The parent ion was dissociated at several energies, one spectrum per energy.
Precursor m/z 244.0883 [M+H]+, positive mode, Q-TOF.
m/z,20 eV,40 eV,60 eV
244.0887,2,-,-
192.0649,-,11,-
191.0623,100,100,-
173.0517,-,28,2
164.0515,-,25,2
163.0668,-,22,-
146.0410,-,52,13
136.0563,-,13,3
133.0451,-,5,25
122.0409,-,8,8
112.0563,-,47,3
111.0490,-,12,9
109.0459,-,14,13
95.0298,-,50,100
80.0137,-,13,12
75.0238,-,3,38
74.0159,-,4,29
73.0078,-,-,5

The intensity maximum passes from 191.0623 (C10H8FN2O+) at low energy to 95.0298 (C6H4F+) at high energy.
{"formula": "C13H10FN3O", "smiles": "N#CCCn1nc(-c2ccc(F)cc2)ccc1=O"}
